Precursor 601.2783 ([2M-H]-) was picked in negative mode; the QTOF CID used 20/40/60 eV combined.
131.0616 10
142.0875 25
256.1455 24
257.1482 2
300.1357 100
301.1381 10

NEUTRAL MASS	301.1426
FORMULA	C16H19N3O3
NAME	rac-(2R,3R)-1-[2-(1H-indazol-1-yl)acetyl]-2-methylpiperidine-3-carboxylic acid
SMILES	N1(C(=O)Cn2ncc3ccccc32)CCCC(C(=O)O)C1C
